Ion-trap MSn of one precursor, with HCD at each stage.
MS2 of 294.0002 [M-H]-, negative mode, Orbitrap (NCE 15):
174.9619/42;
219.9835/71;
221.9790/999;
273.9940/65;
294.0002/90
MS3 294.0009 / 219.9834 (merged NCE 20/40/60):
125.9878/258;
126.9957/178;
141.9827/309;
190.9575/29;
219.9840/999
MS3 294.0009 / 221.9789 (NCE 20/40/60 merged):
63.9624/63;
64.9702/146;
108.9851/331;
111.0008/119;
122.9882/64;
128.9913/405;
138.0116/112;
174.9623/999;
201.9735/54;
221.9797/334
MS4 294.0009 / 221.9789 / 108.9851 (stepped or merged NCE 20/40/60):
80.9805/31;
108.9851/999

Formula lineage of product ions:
C10H10ClFNO4S-, minus FH5O3 gives C10H5ClNOS-, minus C4H3NOS gives C6H2Cl-
formula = C10H11ClFNO4S
smiles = CN(CCC(=O)O)S(=O)(=O)c1ccc(Cl)cc1F
